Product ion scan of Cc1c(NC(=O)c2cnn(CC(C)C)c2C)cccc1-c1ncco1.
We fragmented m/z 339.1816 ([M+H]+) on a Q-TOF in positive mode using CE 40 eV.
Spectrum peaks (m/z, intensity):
30-100%: 109.040 [C5H5N2O+], 165.103 [C9H13N2O+]. 5-30%: 175.088 [C10H11N2O+]. 0-5%: 83.061 [C4H7N2+], 283.120 [C15H15N4O2+].
Collision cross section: 188.7
